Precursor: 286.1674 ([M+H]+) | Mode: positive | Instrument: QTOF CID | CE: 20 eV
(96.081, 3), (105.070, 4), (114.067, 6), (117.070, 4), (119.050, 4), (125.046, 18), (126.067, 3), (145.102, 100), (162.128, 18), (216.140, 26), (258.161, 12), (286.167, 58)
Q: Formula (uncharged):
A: C15H19N5O
Q: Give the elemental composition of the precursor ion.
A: C15H20N5O+
Q: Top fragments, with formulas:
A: 216.140 C14H18NO+, 162.128 C11H16N+, 145.102 C11H13+, 125.046 C4H5N4O+, 105.070 C8H9+
Q: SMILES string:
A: C(=O)(CCc1nn[nH]n1)N1CCCC1c1ccccc1C
